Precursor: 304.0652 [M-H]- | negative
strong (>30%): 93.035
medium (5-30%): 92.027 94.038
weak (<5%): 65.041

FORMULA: C15H15NO4S
FRAGMENTS: 93.035 C6H5O-; 92.027 C6H4O-
GROUPS: carboxylic acid, amide, benzene ring, thiophene
SMILES: N(CCOc1ccc(C(=O)O)cc1)C(=O)c1cscc1C
INSTRUMENT: Bruker timsTOF Pro 2
COLLISION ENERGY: 60 eV
CCS: 172.8
